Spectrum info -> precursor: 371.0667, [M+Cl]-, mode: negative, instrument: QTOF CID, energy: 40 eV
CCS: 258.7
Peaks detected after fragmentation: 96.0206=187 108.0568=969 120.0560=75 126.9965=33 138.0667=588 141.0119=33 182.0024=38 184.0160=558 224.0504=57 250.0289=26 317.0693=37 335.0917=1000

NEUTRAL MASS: 336.0989
PRECURSOR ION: C15H17Cl2N4O3-
FRAGMENTS: 335.0917 C15H16ClN4O3-; 182.0024 C8H5ClNO2-; 141.0119 C7H6ClO-; 138.0667 C6H8N3O-; 126.9965 C6H4ClO-; 120.0560 C6H6N3-; 108.0568 C5H6N3-; 96.0206 C3H2N3O-
NEUTRAL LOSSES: ClH (hydrogen chloride) to 335.0917
FORMULA: C15H17ClN4O3
RDBE: 9
GROUPS: amide; methoxy; benzene ring; aryl chloride
SMILES: COc1ccc(C(=O)NCC2CCOC2c2ncn[nH]2)cc1Cl
